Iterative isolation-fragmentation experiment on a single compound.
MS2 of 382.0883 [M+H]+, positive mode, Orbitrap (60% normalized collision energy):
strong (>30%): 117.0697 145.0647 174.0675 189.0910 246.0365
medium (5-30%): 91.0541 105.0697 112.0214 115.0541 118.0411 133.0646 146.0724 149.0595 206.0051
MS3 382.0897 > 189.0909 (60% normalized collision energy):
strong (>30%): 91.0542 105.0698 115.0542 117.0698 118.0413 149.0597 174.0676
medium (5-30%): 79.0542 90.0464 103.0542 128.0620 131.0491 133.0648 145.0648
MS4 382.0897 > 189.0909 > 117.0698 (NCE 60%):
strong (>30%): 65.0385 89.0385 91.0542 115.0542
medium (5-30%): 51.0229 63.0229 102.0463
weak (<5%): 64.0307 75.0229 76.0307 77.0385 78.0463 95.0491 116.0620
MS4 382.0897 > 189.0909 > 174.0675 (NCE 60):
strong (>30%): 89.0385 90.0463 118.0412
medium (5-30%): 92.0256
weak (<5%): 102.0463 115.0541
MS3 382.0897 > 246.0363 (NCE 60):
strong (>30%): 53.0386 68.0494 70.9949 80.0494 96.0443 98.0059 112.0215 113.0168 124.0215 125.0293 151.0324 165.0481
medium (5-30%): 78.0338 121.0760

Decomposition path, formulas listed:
C16H20N3O4S2+ -(C4H7N3O2S2)-> C12H13O2+ -(C3H4O2)-> C9H9+
C16H20N3O4S2+ -(C4H7N3O2S2)-> C12H13O2+ -(CH3)-> C11H10O2+
C16H20N3O4S2+ -(C8H8O2)-> C8H12N3O2S2+
formula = C16H19N3O4S2
smiles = Cc1nc(N2CCCC2c2ccc3c(c2)OCCO3)sc1S(N)(=O)=O
